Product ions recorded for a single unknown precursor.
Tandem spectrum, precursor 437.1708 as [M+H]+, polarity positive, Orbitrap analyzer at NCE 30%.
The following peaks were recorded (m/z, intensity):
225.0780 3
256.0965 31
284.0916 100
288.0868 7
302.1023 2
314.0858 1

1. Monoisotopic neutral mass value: 436.1634
2. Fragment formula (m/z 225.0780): C14H11NO2+
3. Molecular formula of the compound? C24H24N2O6
4. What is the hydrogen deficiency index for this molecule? 14
5. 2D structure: COc1ccc(OC)c(NC(=O)c2ccc(C(=O)Nc3cc(OC)ccc3OC)cc2)c1
